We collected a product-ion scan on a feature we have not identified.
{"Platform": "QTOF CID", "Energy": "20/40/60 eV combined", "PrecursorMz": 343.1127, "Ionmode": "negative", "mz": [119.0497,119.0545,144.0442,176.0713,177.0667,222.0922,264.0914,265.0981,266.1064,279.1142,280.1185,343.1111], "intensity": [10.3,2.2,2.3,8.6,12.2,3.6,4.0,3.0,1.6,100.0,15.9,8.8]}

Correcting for [M-H]-, the parent compound comes out at 343.1127 + 1.0073 = 344.1200 Da.
Tolerance 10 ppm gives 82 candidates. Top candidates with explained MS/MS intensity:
C18H20N2O3S +1.5 ppm, 100%
C13H21ClN6OS +4.0 ppm, 100%
C12H21N6O2PS +4.5 ppm, 100%
Coverage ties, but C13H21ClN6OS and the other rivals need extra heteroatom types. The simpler C18H20N2O3S is right (+1.5 ppm; RDBE 10).
Assigned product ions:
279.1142 C17H15N2O2-, loss of CH4OS
265.0981 C16H13N2O2-, loss of C2H6OS
264.0914 C16H12N2O2-, loss of C2H7OS
222.0922 C15H12NO-, loss of C3H7NO2S
177.0667 C9H9N2O2-, loss of C9H10OS
176.0713 C10H10NO2-, loss of C8H9NOS
119.0497 C8H7O-, loss of C10H12N2O2S
Give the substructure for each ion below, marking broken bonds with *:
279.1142 *CC(NC(=O)c1cccc(C(=O)NC)c1)c1ccccc1
265.0981 *C(NC(=O)c1cccc(C(=O)NC)c1)c1ccccc1
264.0914 *CC(NC(=O)c1cccc(C(=O)N*)c1)c1ccccc1
222.0922 *CC(NC(=O)c1cccc(*)c1)c1ccccc1
This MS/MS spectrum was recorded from CNC(=O)c1cccc(C(=O)NC(CS(C)=O)c2ccccc2)c1, which has the formula C18H20N2O3S.
